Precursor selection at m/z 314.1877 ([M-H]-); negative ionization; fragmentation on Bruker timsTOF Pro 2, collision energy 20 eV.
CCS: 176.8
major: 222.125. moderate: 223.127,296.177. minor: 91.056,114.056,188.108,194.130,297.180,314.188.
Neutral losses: H2O (water) to 296.177, C7H8 (toluene) to 222.125
Elemental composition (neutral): C18H25N3O2
Structural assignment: c1ccccc1CC(O)CNC(=O)C(C)Cc1c(C)n[nH]c1C
Compound: 3-(3,5-dimethyl-1H-pyrazol-4-yl)-N-(2-hydroxy-3-phenylpropyl)-2-methylpropanamide
